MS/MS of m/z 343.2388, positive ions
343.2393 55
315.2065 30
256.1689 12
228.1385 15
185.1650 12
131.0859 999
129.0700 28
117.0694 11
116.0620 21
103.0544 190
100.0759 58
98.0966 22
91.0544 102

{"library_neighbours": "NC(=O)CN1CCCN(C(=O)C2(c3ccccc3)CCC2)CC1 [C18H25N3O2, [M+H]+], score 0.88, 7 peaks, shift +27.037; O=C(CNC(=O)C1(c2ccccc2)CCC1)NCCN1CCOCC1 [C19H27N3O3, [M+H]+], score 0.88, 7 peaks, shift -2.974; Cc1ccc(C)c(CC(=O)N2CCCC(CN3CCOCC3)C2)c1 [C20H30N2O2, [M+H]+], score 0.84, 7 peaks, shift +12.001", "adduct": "[M+H]+", "candidate_formulas": "C21H30N2O2 (+2.3 ppm), C19H35O3P (-2.5 ppm), C18H34N2O2S (-7.5 ppm); 21 CHNOPSFCl formulas within 10 ppm", "formula": "C21H30N2O2", "fragments": "315.2065 C19H27N2O2+; 131.0859 C10H11+; 103.0544 C8H7+; 100.0759 C5H10NO+; 91.0544 C7H7+", "smiles": "O=C(N1CCCC(CN2CCOCC2)C1)C1(c2ccccc2)CCC1", "instrument": "Bruker timsTOF Pro 2", "collision_energy": "40 eV", "ccs": "178.4"}
